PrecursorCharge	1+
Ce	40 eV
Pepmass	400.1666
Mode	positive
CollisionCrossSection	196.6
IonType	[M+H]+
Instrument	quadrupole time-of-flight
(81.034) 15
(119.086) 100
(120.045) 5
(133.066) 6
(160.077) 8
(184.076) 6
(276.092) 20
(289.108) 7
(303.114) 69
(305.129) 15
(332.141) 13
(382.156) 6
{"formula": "C24H21N3O3", "groups": "lactam; phenol; benzene ring; furan; pyrazole", "smiles": "CCc1ccc(C2c3c(-c4ccccc4O)n[nH]c3C(=O)N2Cc2ccco2)cc1"}
